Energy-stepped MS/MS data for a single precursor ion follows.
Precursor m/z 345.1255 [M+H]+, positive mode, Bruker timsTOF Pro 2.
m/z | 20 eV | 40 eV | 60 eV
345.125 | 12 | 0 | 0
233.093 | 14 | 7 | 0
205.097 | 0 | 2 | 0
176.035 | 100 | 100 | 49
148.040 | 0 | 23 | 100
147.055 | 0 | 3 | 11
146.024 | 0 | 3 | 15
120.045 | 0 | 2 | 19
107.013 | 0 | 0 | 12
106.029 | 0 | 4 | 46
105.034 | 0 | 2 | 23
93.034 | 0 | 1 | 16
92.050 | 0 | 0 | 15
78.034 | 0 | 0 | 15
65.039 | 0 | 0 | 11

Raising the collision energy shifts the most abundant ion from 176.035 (C9H6NO3+) to 148.040 (C8H6NO2+).
FRAGMENTS	176.035 C9H6NO3+; 148.040 C8H6NO2+; 147.055 C8H7N2O+; 146.024 C8H4NO2+; 120.045 C7H6NO+; 106.029 C6H4NO+; 105.034 C7H5O+; 93.034 C6H5O+
FORMULA	C18H17FN2O4
SMILES	CC(COc1cccc(F)c1)NC(=O)c1cccc2c1OCC(=O)N2
